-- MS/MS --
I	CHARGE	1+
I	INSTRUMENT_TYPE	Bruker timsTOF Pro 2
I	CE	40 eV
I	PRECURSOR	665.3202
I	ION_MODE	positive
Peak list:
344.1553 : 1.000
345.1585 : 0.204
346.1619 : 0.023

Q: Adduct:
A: [2M+Na]+
Q: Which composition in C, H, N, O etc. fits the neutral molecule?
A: C17H21F2N3O
